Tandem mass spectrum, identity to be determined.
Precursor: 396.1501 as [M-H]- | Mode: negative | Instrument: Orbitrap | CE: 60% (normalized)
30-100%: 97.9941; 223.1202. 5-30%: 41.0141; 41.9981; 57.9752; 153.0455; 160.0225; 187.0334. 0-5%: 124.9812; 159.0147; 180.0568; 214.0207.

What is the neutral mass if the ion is [M-H]-? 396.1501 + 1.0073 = 397.1574 Da.
Mass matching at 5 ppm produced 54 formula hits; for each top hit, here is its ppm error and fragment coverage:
C11H25FN9O2PS 0.0 ppm, 75%
C20H23N5O2S +0.3 ppm, 84%
C9H23ClF3N9O3 +2.3 ppm, 82%
C17H24FN5O3S -2.5 ppm, 84%
Tied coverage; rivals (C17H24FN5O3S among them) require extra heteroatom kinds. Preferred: C20H23N5O2S, +0.3 ppm, RDBE 12.
Assigned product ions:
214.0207 C11H6N2OS-, loss of C9H16N3O
187.0334 C10H7N2S-, loss of C10H15N3O2
124.9812 C4HN2OS-, loss of C16H21N3O
97.9941 C3H2N2S-, loss of C17H20N3O2
41.9981 CNO-, loss of C19H22N4OS; cyanate
41.0141 CHN2-, loss of C19H21N3O2S
Candidate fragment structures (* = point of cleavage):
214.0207 *C(=O)Nc1ncc(Cc2ccc(*)cc2)s1
187.0334 *Nc1ncc(Cc2ccc(*)cc2)s1
124.9812 *C(=O)Nc1ncc(*)s1
97.9941 *Nc1ncc(*)s1
The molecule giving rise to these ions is C1CN(C(=O)N(C)C)CCC1C(=O)Nc1ncc(Cc2ccc(C#N)cc2)s1 (C20H23N5O2S).
